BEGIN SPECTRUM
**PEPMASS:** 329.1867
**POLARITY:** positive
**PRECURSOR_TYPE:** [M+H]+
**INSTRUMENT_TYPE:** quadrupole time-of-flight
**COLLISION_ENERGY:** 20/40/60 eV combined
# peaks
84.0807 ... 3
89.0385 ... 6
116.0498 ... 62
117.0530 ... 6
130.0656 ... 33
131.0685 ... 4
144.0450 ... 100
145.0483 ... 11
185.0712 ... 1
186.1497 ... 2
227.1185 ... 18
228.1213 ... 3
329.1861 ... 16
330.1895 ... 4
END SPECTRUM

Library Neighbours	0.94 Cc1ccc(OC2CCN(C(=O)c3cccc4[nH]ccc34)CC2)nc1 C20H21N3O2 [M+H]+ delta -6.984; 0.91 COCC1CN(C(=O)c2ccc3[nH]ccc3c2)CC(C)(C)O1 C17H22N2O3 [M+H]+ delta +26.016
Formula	C19H24N2O3
Rdbe	9
Smiles	O=C(c1cccc2cc[nH]c12)N1CCC(OCC2CCCO2)CC1
